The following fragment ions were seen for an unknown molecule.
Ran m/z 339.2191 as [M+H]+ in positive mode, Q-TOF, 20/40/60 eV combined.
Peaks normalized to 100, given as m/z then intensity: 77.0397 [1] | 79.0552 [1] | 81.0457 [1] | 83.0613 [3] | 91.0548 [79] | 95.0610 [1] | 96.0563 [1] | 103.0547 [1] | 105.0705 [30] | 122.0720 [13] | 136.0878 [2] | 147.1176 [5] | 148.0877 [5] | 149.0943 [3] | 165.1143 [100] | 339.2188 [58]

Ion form [M+H]+; neutral M computed as 339.2191 - 1.0073 = 338.2118.
Accurate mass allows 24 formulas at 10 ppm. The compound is C20H26N4O (+3.4 ppm, 10 rings plus double bonds).
Fragments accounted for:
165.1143 C8H13N4+, loss of C12H14O
148.0877 C8H10N3+, loss of C12H17NO
147.1176 C11H15+, loss of C9H12N4O
122.0720 C6H8N3+, loss of C14H19NO
105.0705 C8H9+, loss of C12H18N4O
91.0548 C7H7+, loss of C13H20N4O; benzyl/tropylium
These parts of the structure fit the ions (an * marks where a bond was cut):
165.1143 *N1CCN(c2cccnn2)CC1
148.0877 *CCN(CC*)c1cccnn1
147.1176 *C(Cc1ccccc1)C(C)C
105.0705 *C(*)Cc1ccccc1
So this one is 2-benzyl-3-methyl-1-[4-(pyridazin-3-yl)piperazin-1-yl]butan-1-one, C20H26N4O, with SMILES CC(C)C(Cc1ccccc1)C(=O)N1CCN(c2cccnn2)CC1.
